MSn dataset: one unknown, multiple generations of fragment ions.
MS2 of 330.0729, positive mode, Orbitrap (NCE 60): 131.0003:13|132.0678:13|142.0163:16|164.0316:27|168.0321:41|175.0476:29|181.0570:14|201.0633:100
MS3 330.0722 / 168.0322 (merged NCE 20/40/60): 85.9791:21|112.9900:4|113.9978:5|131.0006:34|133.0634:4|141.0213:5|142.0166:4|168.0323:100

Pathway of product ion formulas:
C13H12ClF3N5+, minus C6H5F3N2 gives C7H7ClN3+
PRECURSOR_TYPE: [M+H]+
From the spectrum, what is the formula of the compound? C13H11ClF3N5
Assigned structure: C1C(Nc2ncc(Cl)cn2)CN1c1cc(C(F)(F)F)ccn1
